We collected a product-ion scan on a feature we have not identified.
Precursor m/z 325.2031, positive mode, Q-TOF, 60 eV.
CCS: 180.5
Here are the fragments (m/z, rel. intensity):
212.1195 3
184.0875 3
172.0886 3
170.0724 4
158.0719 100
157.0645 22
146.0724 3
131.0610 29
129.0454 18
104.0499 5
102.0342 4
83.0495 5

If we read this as [M+H]+, the neutral should be 325.2031 - 1.0073 = 324.1958 Da.
Against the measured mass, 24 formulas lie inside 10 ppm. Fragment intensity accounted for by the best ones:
C16H25FN4O2 -1.0 ppm, 23%
C19H24N4O +2.5 ppm, 99%
C17H29N2O2P -2.6 ppm, 23%
C12H21FN10 +7.3 ppm, 91%
C16H28N4OS -7.9 ppm, 23%
Best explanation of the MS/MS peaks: C19H24N4O (+2.5 ppm, RDBE 10).
Key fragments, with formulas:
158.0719 C9H8N3+, loss of C10H17NO
131.0610 C8H7N2+, loss of C11H18N2O
129.0454 C8H5N2+, loss of C11H20N2O
104.0499 C7H6N+, loss of C12H19N3O
83.0495 C5H7O+, loss of C14H18N4
Fragmentation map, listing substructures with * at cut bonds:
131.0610 *c1ncnc2ccccc12
129.0454 *c1ncnc2ccccc12
83.0495 *C(=O)C1CC1C
Identified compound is N,2-dimethyl-N-[1-(quinazolin-4-yl)piperidin-4-yl]cyclopropane-1-carboxamide; C19H24N4O; CC1CC1C(=O)N(C)C1CCN(c2ncnc3ccccc23)CC1
